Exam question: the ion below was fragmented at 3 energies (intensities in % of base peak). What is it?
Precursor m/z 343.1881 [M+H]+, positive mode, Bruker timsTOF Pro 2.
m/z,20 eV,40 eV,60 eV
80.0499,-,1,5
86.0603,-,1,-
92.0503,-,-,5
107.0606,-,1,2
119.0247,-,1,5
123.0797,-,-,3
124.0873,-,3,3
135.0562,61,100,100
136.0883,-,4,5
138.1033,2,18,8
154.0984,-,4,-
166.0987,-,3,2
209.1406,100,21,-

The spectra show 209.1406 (C10H17N4O+) as the strongest signal at low energy, with 135.0562 (C7H7N2O+) taking its place at high energy.
1. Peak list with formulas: 209.1406 C10H17N4O+, 138.1033 C7H12N3+, 135.0562 C7H7N2O+
2. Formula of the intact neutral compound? C17H22N6O2
3. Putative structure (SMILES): Cc1ccc(NC(=O)N2CCOC(c3ccnc(N(C)C)n3)C2)cn1
